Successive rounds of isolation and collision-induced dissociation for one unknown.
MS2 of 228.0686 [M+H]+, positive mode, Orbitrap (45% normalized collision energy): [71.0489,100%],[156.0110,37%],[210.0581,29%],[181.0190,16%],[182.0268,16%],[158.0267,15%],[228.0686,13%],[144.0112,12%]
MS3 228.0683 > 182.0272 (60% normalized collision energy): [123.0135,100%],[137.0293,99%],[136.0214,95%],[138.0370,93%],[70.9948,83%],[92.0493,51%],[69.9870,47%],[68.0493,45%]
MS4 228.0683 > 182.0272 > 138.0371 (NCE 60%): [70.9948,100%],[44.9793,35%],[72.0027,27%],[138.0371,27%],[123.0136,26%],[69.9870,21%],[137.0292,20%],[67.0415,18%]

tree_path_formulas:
C10H14NO3S+ -(C2H6O)-> C8H8NO2S+ -(CO2)-> C7H8NS+
formula	C10H13NO3S
smiles	Cc1nc(C2CCCOC2)sc1C(=O)O
name	4-methyl-2-(oxan-3-yl)-1,3-thiazole-5-carboxylic acid
